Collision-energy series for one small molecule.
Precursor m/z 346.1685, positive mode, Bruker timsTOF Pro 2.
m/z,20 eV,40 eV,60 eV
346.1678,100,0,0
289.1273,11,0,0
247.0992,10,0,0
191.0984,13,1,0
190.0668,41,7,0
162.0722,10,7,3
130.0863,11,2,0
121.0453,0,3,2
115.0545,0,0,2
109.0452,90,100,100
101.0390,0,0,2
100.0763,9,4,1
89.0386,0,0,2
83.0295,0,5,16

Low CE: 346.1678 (C17H21FN5O2+) most intense. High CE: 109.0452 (C7H6F+) most intense.
1. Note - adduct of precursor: [M+H]+
2. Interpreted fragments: 247.0992 C12H12FN4O+; 109.0452 C7H6F+
3. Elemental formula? C17H20FN5O2
4. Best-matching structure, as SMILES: CCNC(=O)C1CN(C(=O)c2nnn(Cc3ccc(F)cc3)c2C)C1
5. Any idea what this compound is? N-ethyl-1-{1-[(4-fluorophenyl)methyl]-5-methyl-1H-1,2,3-triazole-4-carbonyl}azetidine-3-carboxamide
